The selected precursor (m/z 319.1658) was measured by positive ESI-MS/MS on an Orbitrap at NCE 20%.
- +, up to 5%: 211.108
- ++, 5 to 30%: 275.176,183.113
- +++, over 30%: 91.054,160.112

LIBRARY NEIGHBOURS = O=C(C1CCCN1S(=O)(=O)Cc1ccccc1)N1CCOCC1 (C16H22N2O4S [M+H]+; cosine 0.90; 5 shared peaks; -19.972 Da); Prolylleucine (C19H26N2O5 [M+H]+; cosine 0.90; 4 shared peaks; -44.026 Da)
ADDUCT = [M+H]+
NEUTRAL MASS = 318.1580
FORMULA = C17H22N2O4
FRAGMENTS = 275.176 C16H23N2O2+; 211.108 C10H15N2O3+; 183.113 C9H15N2O2+; 160.112 C11H14N+; 91.054 C7H7+
SMILES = O=C(C1CCCN1C(=O)OCc1ccccc1)N1CCOCC1
